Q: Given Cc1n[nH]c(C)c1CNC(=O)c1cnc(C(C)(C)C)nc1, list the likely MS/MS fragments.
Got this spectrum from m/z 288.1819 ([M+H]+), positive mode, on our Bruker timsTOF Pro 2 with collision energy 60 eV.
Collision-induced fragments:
[82.066, 0.09], [94.066, 0.08], [97.077, 0.10], [108.082, 0.07], [109.077, 1.00], [150.067, 0.34], [164.083, 0.15], [165.091, 0.12]
